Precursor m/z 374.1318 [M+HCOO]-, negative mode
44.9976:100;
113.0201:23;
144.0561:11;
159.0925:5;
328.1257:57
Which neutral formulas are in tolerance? C8H15F4N9O (+0.1 ppm), C18H17F2N3O (-1.1 ppm), C14H24N3O2PS (+2.8 ppm), C20H21ClFN (-3.2 ppm); 25 CHNOPSFCl formulas within 5 ppm
Q: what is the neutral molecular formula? C18H17F2N3O
Precursor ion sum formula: C19H18F2N3O3-
Formula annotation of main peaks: 328.1257 C18H16F2N3O-, 144.0561 C8H6N3-, 113.0201 C6H3F2-
Write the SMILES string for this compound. CC(C)n1nc(CNC(=O)c2ccc(F)c(F)c2)c2ccccc21
Structure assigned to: 3,4-DIFLUORO-N-{[1-(PROPAN-2-YL)-1H-INDAZOL-3-YL]METHYL}BENZAMIDE
Which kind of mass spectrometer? Orbitrap ID-X
Energy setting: merged NCE 15/20/60
